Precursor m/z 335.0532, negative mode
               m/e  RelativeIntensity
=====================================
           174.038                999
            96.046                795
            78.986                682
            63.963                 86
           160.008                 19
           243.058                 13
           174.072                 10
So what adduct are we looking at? [M-H]-. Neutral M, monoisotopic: 336.0602. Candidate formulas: C8H18Cl2N4O6 (+0.4 ppm), C15H16N2O3S2 (+0.7 ppm), C17H11F3O4 (-1.4 ppm), C13H7F3N6O2 (+6.6 ppm); 113 CHNOPSFCl formulas within 10 ppm. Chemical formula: C15H16N2O3S2. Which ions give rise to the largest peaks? 174.038 C10H8NS-, 96.046 C5H6NO-, 78.986 CH3O2S-. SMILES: O=C(NC1CCS(=O)(=O)C1)c1cnc(Cc2ccccc2)s1. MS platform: Bruker timsTOF Pro 2. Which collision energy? 40 eV. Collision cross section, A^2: 184.8.
